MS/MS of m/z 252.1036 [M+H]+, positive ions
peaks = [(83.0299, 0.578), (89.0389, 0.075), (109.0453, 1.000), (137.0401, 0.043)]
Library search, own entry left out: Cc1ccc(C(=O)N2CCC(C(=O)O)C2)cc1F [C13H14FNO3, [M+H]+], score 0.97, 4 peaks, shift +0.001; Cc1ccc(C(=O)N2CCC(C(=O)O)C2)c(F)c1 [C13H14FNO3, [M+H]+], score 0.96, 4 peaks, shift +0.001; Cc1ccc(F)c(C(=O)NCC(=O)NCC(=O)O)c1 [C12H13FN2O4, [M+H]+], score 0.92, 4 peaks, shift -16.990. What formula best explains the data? C13H14FNO3. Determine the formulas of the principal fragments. 137.0401 C8H6FO+; 109.0453 C7H6F+; 89.0389 C7H5+. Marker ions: 109.0453 = fluorobenzyl. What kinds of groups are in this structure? carboxylic acid; amide; benzene ring; aryl fluoride. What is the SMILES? c1cc(C)c(F)cc1C(=O)NC1(C(=O)O)CCC1. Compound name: 1-(3-fluoro-4-methylbenzamido)cyclobutane-1-carboxylic acid. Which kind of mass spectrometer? Bruker timsTOF Pro 2. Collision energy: 60 eV. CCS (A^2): 154.6.
